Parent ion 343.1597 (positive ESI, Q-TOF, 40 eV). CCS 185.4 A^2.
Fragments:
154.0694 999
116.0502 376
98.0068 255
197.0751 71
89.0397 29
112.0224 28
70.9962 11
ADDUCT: [M+H]+
FORMULA: C18H22N4OS
SMILES: CN(Cc1ccc(C#N)cc1)C(=O)NCc1csc(C(C)(C)C)n1
